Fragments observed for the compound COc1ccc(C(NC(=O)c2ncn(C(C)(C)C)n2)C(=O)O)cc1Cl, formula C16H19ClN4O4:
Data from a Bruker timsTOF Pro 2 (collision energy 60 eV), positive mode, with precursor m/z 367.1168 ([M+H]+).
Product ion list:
mass=199.0160 | rel_int=3 | ion=C9H8ClO3+; mass=196.0161 | rel_int=6 | ion=C9H7ClNO2+; mass=171.0212 | rel_int=33 | ion=C8H8ClO2+; mass=164.0471 | rel_int=36; mass=149.0237 | rel_int=42 | ion=C8H5O3+; mass=143.0262 | rel_int=53 | ion=C7H8ClO+; mass=135.0444 | rel_int=6 | ion=C8H7O2+; mass=128.0028 | rel_int=23; mass=121.0291 | rel_int=2; mass=113.0463 | rel_int=3 | ion=C3H5N4O+; mass=108.0574 | rel_int=100; mass=107.0495 | rel_int=9 | ion=C7H7O+; mass=96.0199 | rel_int=17 | ion=C3H2N3O+; mass=93.0339 | rel_int=3 | ion=C6H5O+; mass=92.0263 | rel_int=3; mass=79.0547 | rel_int=4 | ion=C6H7+; mass=78.0470 | rel_int=10 | ion=C6H6+; mass=77.0393 | rel_int=12 | ion=C6H5+
Collision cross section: 196.1
